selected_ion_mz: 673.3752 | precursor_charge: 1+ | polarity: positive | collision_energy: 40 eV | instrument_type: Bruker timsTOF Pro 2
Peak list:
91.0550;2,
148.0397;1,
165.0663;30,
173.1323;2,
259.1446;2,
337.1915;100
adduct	[2M+H]+
formula	C21H24N2O2
precursor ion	C42H49N4O4+
smiles	NC(=O)c1cccc(C(=O)NCC2(c3ccccc3)CCCCC2)c1
name	N1-[(1-phenylcyclohexyl)methyl]benzene-1,3-dicarboxamide
